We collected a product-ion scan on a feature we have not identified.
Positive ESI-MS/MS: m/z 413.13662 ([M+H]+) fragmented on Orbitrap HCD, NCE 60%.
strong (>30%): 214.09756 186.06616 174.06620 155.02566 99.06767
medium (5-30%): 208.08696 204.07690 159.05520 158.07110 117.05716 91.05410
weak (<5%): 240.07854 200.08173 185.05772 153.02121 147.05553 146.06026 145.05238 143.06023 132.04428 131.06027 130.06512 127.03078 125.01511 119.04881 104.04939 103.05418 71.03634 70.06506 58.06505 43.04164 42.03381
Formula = C21H21ClN4O3
Smiles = Cc1cc(OCC(=O)NCCCn2nc(-c3ccncc3)ccc2=O)ccc1Cl
